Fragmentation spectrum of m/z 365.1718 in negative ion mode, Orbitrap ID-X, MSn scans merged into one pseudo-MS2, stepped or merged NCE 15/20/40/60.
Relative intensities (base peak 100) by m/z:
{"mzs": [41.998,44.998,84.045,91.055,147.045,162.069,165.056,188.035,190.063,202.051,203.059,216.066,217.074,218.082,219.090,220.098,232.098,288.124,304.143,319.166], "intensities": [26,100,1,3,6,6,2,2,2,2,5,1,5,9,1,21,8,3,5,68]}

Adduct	[M+HCOO]-
Neutral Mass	320.1736
Candidate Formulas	C17H24N2O4 (0.0 ppm), C18H25FN2S (+4.2 ppm), C20H23F3 (-5.0 ppm); 13 CHNOPSFCl formulas within 5 ppm
Formula	C17H24N2O4
Neutral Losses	CH2O2 (formic acid from the adduct) to 319.166
Groups	amide, methoxy, benzene ring
Smiles	C=CCc1cc(C(=O)NCCCC(=O)NC)cc(OC)c1OC
